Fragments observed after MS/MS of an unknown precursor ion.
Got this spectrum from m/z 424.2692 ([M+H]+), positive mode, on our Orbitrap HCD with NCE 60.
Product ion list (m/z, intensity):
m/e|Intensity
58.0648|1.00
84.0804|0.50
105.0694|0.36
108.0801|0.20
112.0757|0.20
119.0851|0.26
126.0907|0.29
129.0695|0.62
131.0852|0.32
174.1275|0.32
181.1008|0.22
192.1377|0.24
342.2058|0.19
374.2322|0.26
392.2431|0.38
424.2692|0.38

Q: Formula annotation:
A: C23H37NO6
Q: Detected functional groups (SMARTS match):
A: alcohol, methoxy, tertiary amine, piperidine
Q: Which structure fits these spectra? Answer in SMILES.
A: CCN1CC2(O)CCC(OC)C34C1C(CC23)C1(O)CC(OC)C2CC4C1(O)C2OC
Q: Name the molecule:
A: Lappaconine
